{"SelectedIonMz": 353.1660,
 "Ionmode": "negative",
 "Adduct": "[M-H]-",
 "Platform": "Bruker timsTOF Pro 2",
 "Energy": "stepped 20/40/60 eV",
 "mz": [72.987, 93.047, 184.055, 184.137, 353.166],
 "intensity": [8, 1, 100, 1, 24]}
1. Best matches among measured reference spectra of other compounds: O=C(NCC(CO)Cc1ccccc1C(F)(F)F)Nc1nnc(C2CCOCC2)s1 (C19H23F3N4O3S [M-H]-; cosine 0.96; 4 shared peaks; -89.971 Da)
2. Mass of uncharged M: 354.1726
3. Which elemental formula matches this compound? C16H26N4O3S
4. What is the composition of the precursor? C16H25N4O3S-
5. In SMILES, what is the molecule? n1nc(NC(=O)NCC2(O)CCCCCC2)sc1C1CCOCC1
